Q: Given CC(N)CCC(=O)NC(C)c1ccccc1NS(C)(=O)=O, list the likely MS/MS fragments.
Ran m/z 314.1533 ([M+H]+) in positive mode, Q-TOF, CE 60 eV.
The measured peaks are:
Product m/z,Abund
91.055,23
100.077,14
104.050,9
117.058,8
118.066,83
119.073,100
CCS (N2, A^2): 166.2
